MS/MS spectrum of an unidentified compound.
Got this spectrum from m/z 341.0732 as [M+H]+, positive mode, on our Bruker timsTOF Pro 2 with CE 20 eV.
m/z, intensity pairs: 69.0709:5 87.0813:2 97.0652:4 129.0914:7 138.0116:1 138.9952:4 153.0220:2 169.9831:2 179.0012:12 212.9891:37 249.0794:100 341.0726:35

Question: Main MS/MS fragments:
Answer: 212.9891 C8H6ClN2OS+, 179.0012 C8H4ClN2O+, 129.0914 C7H13O2+, 97.0652 C6H9O+, 69.0709 C5H9+
Question: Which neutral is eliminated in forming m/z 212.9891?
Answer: C7H12O2
Question: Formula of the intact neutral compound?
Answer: C15H17ClN2O3S
Question: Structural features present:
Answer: ester; methoxy; thioether; benzene ring; aryl chloride
Question: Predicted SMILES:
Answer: CCCCC(Sc1nnc(-c2ccccc2Cl)o1)C(=O)OC
